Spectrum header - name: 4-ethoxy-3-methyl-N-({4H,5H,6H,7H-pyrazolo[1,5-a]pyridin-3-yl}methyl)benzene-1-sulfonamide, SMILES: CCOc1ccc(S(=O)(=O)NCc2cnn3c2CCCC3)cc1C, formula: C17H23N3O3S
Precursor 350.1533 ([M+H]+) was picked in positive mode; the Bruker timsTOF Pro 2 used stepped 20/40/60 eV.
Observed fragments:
77.039 3 C6H5+
79.055 4 C6H7+
81.045 10 C4H5N2+
91.055 8 C7H7+
107.061 28 C6H7N2+
121.076 2 C7H9N2+
122.075 3
123.045 4
123.092 81 C7H11N2+
133.077 3 C8H9N2+
135.092 100 C8H11N2+
150.103 9 C8H12N3+
151.076 3
163.088 3
199.043 14 C9H11O3S+
350.154 84 C17H24N3O3S+
